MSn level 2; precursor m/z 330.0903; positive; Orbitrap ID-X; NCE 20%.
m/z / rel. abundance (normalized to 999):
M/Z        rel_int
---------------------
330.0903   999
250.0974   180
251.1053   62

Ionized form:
[M+H]+
Anyone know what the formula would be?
C16H15N3O3S
Groups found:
aniline nitrogen; sulfonamide; benzene ring
SMILES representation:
Cc1nn(-c2ccc(NS(C)(=O)=O)cc2)c(=O)c2ccccc12
